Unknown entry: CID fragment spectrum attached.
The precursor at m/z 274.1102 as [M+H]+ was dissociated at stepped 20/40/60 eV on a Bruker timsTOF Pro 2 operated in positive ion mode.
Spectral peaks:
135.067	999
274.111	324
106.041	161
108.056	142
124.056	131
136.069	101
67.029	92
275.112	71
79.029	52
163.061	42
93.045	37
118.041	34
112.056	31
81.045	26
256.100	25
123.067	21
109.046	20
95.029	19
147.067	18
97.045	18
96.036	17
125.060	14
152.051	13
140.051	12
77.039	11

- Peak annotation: 124.056 C7H7FN+; 106.041 C5H4N3+; 79.029 C4H3N2+
- What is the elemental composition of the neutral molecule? C13H12FN5O
- Unsaturation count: 10
- Detected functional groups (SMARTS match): amide; aniline nitrogen; nitrile; benzene ring; pyrazole; aryl fluoride
- Give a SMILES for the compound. Cc1nn(CC(=O)Nc2ccc(F)cc2)c(N)c1C#N
